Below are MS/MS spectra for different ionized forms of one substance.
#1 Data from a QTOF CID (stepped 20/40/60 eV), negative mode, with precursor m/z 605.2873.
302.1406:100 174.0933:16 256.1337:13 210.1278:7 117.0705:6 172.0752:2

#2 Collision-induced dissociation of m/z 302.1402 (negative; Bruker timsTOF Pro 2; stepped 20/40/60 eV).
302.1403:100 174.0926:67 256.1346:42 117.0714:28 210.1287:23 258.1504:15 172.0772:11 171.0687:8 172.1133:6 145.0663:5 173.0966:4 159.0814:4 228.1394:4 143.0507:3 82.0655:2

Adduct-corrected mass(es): 303.1473 from 605.2873 as [2M-H]-, 303.1475 from 302.1402 as [M-H]-.
Q: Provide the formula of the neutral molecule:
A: C17H21NO4
Q: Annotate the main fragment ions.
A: from the [2M-H]- precursor, 302.1406 C17H20NO4-, 256.1337 C16H18NO2-, 210.1278 C15H16N-, 174.0933 C11H12NO-, 117.0705 C9H9-
Q: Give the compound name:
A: 2-[1-(2,3-dihydro-1H-inden-5-yl)-N-(oxan-4-yl)formamido]acetic acid
Q: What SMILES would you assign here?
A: c1c(C(=O)N(CC(=O)O)C2CCOCC2)ccc2c1CCC2
